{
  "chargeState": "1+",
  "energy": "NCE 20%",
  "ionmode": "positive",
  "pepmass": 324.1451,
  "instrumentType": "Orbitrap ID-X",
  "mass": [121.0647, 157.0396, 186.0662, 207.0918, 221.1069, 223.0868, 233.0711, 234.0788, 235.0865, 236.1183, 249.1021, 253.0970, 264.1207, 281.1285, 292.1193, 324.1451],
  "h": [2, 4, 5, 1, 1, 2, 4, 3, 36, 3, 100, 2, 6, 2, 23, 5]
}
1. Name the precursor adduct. [M+H]+
2. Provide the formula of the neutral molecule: C17H17N5O2
3. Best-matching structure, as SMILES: COC(C(=O)Nc1cccc(-c2nnnn2C)c1)c1ccccc1
